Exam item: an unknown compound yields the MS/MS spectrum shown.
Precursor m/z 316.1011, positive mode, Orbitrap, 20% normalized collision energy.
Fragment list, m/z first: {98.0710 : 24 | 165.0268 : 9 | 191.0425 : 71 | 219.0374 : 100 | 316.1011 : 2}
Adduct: [M+H]+
Fragments: 219.0374 C8H6F3N2O2+, 191.0425 C7H6F3N2O+, 98.0710 C4H8N3+
Formula: C12H12F3N5O2
Rdbe: 8
Groups: amide; pyrazole; trifluoromethyl
Smiles: CC(C(=O)Nc1cnn(C)c1)n1nc(C(F)(F)F)ccc1=O
